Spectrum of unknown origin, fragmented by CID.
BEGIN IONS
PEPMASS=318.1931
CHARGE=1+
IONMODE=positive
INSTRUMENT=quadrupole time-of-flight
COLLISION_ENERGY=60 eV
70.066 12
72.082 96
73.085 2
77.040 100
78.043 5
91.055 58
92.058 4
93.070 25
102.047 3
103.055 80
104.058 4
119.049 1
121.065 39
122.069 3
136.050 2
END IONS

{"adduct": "[M+H]+", "neutral_mass": "317.1852", "precursor_ion": "C16H24N5O2+", "fragments": "121.065 C8H9O+, 103.055 C8H7+, 93.070 C7H9+, 91.055 C7H7+, 77.040 C6H5+, 72.082 C4H10N+, 70.066 C4H8N+", "diagnostic_ions": "91.055 = benzyl/tropylium, 77.040 = phenyl", "formula": "C16H23N5O2", "rdbe": "8", "groups": "phenol, tertiary amine, urea, benzene ring, pyrazole", "smiles": "CC(NC(=O)Nc1ccn(CCN(C)C)n1)c1cccc(O)c1"}
